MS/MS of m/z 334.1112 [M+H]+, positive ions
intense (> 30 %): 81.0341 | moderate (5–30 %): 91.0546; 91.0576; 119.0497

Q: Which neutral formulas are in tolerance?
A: C10H25ClN3O3PS (-1.1 ppm), C11H18F3NO7 (+1.2 ppm), C17H19NO4S (+1.3 ppm), C9H23N3O6S2 (+3.3 ppm), C14H21Cl2N3O2 (+8.5 ppm); 67 CHNOPSFCl formulas within 10 ppm
Q: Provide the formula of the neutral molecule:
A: C17H19NO4S
Q: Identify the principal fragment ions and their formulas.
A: 119.0497 C8H7O+; 91.0546 C7H7+; 81.0341 C5H5O+
Q: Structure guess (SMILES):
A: Cc1ccccc1C(=O)N(Cc1ccco1)C1CCS(=O)(=O)C1
Q: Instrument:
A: Bruker timsTOF Pro 2
Q: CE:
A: 60 eV
Q: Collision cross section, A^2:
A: 171.9
